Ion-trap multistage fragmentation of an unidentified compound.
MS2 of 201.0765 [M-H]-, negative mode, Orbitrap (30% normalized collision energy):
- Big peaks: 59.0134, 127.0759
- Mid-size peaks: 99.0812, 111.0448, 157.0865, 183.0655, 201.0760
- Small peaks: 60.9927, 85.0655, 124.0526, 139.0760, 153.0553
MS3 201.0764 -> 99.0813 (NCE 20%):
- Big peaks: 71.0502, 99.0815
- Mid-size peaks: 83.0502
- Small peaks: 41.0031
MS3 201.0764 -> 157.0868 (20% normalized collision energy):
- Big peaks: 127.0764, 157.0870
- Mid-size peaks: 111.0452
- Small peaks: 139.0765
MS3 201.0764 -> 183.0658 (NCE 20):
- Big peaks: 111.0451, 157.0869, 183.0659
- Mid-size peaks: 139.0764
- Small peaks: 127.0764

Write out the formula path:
C9H13O5- -(C3H2O4)-> C6H11O-
C9H13O5- -(CO2)-> C8H13O3-
C9H13O5- -(H2O)-> C9H11O4-
What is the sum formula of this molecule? C9H14O5. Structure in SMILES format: CCC(C)(O)C1(C(=O)O)COC(=O)C1.
